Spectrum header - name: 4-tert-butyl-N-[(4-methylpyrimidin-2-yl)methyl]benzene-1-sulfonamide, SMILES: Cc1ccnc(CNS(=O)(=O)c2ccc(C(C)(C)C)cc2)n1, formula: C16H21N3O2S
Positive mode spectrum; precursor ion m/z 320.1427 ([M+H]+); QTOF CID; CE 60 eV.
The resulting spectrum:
LARGE [30-100%]	91.0553 / 95.0617 [C5H7N2+] / 105.0711 / 117.0710 [C9H9+] / 122.0723 [C6H8N3+]
MEDIUM [5-30%]	77.0396 [C6H5+] / 79.0554 [C6H7+] / 93.0710 / 94.0538 [C5H6N2+] / 103.0553 / 115.0551 [C9H7+] / 116.0625 [C9H8+] / 118.0781 [C9H10+] / 123.0807 / 131.0868 [C10H11+] / 133.1024 [C10H13+] / 152.0289
SMALL [0-5%]	93.0465 / 107.0862 / 120.0564 [C6H6N3+]
